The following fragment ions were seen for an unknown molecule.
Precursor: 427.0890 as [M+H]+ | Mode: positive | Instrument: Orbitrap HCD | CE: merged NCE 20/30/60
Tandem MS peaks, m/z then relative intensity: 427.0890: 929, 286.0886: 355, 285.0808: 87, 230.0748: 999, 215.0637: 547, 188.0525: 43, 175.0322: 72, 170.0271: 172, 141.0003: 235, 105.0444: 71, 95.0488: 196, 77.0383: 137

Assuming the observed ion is [M+H]+, M is 427.0890 - 1.0073 = 426.0817 Da.
We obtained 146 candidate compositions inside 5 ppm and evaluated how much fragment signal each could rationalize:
C16H14F3N6O3P 0.0 ppm, 100%
C20H18N4O3S2 -0.7 ppm, 100%
C14H17F3N4O6S -0.9 ppm, 100%
Tied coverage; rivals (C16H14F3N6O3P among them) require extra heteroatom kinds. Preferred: C20H18N4O3S2, -0.7 ppm, RDBE 14.
Top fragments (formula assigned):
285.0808 C14H13N4OS+, loss of C6H6O2S
230.0748 C12H12N3S+, loss of C8H7NO3S
188.0525 C11H10NS+, loss of C9H9N3O3S
170.0271 C7H8NO2S+, loss of C13H11N3OS
141.0003 C6H5O2S+, loss of C14H14N4OS
77.0383 C6H5+, loss of C14H14N4O3S2; phenyl
Which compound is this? N-({3-[3-(2-ETHYL-1,3-THIAZOL-4-YL)PHENYL]-1,2,4-OXADIAZOL-5-YL}METHYL)BENZENESULFONAMIDE, C20H18N4O3S2, SMILES CCc1nc(-c2cccc(-c3noc(CNS(=O)(=O)c4ccccc4)n3)c2)cs1.
